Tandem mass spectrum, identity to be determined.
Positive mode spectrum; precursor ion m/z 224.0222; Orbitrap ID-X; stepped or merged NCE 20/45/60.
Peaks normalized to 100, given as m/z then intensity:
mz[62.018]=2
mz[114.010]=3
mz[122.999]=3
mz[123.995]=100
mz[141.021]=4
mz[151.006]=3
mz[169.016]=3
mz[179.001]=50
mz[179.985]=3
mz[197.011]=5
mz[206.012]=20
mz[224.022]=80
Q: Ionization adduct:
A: [M+H]+
Q: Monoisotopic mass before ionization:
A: 223.0149
Q: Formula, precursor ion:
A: C9H7ClN3O2+
Q: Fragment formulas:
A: 206.012 C9H5ClN3O+
Q: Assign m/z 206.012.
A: C9H5ClN3O+
Q: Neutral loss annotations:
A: H2O (water) to 206.012
Q: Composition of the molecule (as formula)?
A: C9H6ClN3O2
Q: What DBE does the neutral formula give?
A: 8
Q: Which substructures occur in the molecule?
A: carboxylic acid; benzene ring; aryl chloride
Q: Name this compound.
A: 5-CHLORO-2-(1H-1,2,4-TRIAZOL-1-YL)BENZOIC ACID
Q: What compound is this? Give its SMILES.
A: O=C(O)c1cc(Cl)ccc1-n1cncn1
